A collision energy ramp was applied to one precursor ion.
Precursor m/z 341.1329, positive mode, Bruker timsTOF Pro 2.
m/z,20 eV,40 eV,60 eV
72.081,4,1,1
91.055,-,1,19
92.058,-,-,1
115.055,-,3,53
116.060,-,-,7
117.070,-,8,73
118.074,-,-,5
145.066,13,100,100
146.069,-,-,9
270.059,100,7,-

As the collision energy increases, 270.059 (C15H12NO2S+) gives way to 145.066 (C10H9O+) as the dominant ion.
1. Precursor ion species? [M+H]+
2. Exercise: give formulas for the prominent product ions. 270.059 C15H12NO2S+; 145.066 C10H9O+; 117.070 C9H9+; 115.055 C9H7+; 91.055 C7H7+
3. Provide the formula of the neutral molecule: C19H20N2O2S
4. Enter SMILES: CN(C(=O)c1ccsc1NC(=O)c1ccc2c(c1)CCC2)C1CC1
